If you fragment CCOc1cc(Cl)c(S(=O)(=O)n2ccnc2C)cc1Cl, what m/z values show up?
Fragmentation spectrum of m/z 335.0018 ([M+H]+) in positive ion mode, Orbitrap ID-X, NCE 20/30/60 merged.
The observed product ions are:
125.0150:166[C7H6Cl+] 132.9604:699[C5H3Cl2+] 176.9505:639 188.9868:173[C8H7Cl2O+] 204.9818:215 206.9974:243 252.9488:999[C8H7Cl2O3S+] 335.0018:738[C12H13Cl2N2O3S+]
